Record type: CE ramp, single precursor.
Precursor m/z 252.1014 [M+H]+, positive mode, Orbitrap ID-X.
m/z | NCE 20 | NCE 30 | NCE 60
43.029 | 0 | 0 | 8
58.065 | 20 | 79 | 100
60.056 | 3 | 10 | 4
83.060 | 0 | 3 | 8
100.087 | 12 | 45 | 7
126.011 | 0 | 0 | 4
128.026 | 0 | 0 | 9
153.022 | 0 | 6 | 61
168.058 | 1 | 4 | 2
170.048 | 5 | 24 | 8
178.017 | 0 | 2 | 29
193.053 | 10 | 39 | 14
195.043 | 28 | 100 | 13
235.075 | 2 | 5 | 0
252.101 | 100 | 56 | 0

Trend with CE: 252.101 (C11H15ClN5+) dominant early, 58.065 (C3H8N+) dominant late.
{"formula": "C11H14ClN5", "class": "Aminotriazines", "smiles": "CC1(C)N=C(N)N=C(N)N1c1ccc(Cl)cc1", "name": "Cycloguanil"}
